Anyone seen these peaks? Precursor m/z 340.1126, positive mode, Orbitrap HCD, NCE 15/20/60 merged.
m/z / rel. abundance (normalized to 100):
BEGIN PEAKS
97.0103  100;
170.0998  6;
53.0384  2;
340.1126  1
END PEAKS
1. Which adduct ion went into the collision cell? [M+H]+
2. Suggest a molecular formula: C17H22ClNO2S
3. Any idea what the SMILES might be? CCC(C)NCc1cc(Cl)c(OCc2cccs2)c(OC)c1
